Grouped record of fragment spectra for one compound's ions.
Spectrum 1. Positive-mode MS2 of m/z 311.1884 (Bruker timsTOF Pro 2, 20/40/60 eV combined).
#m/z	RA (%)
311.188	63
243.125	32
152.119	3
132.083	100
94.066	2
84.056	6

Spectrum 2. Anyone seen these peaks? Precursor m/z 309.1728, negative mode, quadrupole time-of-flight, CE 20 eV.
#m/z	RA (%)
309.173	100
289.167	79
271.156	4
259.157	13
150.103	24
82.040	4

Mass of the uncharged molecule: 310.1811 from 311.1884 as [M+H]+; 310.1801 from 309.1728 as [M-H]-.
1. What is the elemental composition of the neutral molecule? C15H23FN4O2
2. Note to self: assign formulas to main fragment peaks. from the [M+H]+ precursor, 243.125 C10H16FN4O2+, 132.083 C6H11FNO+, 84.056 C3H6N3+
3. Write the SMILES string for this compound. O=C(CN1CC(F)CC1CO)Nc1ccnn1C1CCCC1
